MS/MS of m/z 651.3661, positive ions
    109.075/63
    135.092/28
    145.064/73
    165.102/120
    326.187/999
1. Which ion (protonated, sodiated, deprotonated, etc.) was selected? [2M+H]+
2. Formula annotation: C19H23N3O2
3. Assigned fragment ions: 326.187 C19H24N3O2+, 165.102 C9H13N2O+, 145.064 C10H9O+
4. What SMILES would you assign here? Cn1cncc1C1CC(NC(=O)c2ccc3c(c2)CCC3)CCO1
5. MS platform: Bruker timsTOF Pro 2
6. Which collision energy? stepped 20/40/60 eV
7. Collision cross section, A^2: 259.9
